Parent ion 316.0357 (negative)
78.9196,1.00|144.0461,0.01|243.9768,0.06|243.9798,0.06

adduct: [M-H]-
formula: C13H17BrFNO2
rdbe: 5
smiles: CC(C)C(O)CC(=O)NCc1cc(F)ccc1Br
instrument: Bruker timsTOF Pro 2
collision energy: stepped 20/40/60 eV
ccs: 165.7
